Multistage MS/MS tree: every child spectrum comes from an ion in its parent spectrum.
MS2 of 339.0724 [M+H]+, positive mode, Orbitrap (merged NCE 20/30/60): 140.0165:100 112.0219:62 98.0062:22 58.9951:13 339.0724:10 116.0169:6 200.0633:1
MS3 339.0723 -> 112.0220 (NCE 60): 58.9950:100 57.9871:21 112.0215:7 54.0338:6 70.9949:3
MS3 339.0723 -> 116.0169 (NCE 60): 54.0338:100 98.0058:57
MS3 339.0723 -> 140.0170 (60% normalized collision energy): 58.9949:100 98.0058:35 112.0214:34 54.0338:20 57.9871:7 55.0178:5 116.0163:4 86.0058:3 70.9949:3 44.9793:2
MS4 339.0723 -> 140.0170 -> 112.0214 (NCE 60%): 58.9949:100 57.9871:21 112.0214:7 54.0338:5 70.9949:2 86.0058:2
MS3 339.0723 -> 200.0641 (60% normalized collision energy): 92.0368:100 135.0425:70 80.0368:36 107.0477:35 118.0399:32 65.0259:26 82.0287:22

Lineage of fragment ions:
C14H13F2N4O2S+ -(C9H7F2N3O2)-> C5H6NS+
State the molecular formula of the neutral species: C14H12F2N4O2S
Which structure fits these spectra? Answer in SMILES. FC(F)COc1ncccc1-c1noc(CCc2nccs2)n1
